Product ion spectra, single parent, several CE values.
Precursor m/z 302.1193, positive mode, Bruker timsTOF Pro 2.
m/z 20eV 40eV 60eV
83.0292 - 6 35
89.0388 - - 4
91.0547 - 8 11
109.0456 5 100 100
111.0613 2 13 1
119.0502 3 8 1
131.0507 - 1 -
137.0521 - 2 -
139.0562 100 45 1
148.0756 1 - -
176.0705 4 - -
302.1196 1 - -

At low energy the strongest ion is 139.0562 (C8H8FO+), but at high energy 109.0456 (C7H6F+) outgrows it.
{"adduct": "[M+H]+", "formula": "C17H16FNO3", "smiles": "COc1ccc(F)cc1CNC(=O)C1COc2ccccc21"}
